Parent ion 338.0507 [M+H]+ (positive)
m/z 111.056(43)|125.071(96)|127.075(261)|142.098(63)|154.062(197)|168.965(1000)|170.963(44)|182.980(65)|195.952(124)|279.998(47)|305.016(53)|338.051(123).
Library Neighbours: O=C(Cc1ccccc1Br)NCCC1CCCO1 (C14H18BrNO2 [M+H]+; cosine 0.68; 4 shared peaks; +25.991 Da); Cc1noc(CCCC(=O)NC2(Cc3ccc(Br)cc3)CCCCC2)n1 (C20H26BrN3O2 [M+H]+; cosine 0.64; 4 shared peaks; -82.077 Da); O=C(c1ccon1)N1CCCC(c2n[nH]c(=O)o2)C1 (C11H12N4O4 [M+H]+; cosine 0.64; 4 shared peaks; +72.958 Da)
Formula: C14H16BrN3O2
Smiles: COc1c(NC(=O)Cc2ccc(Br)cc2)c(C)nn1C
Name: 2-(4-bromophenyl)-N-(5-methoxy-1,3-dimethyl-1H-pyrazol-4-yl)acetamide
Instrument: Bruker timsTOF Pro 2
Collision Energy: 40 eV
Ccs: 172.2
